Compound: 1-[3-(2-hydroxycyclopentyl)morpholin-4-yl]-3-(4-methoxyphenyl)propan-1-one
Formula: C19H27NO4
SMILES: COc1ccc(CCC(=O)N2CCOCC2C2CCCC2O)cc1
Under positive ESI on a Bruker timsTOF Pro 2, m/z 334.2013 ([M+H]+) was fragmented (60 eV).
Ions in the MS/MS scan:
strong (>30%): 121.0657
medium (5-30%): 77.0393 86.0606 91.0545 154.1238
weak (<5%): 78.0468
